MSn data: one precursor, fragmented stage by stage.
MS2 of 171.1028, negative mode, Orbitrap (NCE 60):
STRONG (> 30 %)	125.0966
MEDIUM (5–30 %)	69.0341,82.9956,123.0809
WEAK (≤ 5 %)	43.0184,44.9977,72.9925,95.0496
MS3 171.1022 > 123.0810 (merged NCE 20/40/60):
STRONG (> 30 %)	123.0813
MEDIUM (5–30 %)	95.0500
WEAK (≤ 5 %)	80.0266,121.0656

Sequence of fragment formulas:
C9H15O3- -(CH4O2)-> C8H11O-
ADDUCT: [M-H]-
FORMULA: C9H16O3
SMILES: C(C1CCCCC1)C(O)C(=O)O
